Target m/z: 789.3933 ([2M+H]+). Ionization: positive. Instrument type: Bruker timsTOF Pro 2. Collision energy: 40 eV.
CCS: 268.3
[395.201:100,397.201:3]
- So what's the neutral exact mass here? 394.1926
- Molecular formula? C20H30N2O4S
- What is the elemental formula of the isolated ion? C40H61N4O8S2+
